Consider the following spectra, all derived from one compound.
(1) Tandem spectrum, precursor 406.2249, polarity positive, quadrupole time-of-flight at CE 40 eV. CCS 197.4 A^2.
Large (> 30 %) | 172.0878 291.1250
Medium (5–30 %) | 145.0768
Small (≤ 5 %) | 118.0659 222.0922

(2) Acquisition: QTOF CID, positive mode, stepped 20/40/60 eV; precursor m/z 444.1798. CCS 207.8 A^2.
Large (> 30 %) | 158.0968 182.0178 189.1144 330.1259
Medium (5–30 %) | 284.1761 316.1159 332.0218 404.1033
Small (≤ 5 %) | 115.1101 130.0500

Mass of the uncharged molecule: 405.2176 from 406.2249 as [M+H]+; 405.2166 from 444.1798 as [M+K]+.
Q: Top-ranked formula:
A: C23H27N5O2
Q: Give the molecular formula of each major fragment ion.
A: from the [M+H]+ precursor, 291.1250 C17H15N4O+, 172.0878 C10H10N3+, 145.0768 C9H9N2+, 118.0659 C8H8N+
Q: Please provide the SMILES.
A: Cc1cc(CNc2ccc(C(=O)N3CC(C)OC(C)C3)cc2)ccc1-n1cncn1
Q: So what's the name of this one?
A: 4-(2,6-dimethylmorpholine-4-carbonyl)-N-{[3-methyl-4-(1H-1,2,4-triazol-1-yl)phenyl]methyl}aniline
